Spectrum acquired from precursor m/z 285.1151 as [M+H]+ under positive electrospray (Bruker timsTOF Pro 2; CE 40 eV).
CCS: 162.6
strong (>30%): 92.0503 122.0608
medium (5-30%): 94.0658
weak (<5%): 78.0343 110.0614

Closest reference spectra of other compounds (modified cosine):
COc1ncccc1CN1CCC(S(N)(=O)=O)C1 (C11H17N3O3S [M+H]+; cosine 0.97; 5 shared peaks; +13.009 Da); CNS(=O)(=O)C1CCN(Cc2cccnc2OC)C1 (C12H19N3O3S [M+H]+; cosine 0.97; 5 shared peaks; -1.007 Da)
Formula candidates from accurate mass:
C12H22F2OS2 (-0.7 ppm), C17H17ClN2 (-0.7 ppm), C15H13FN4O (+1.7 ppm), C14H18ClFN2O (-4.7 ppm), C11H21FO5S (-5.5 ppm); 29 CHNOPSFCl formulas within 10 ppm
Assigned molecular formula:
C15H13FN4O
Main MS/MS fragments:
122.0608 C7H8NO+; 110.0614 C6H8NO+
Give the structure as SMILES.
COc1ncccc1CNc1ncnc2c(F)cccc12
Compound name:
8-fluoro-N-[(2-methoxypyridin-3-yl)methyl]quinazolin-4-amine
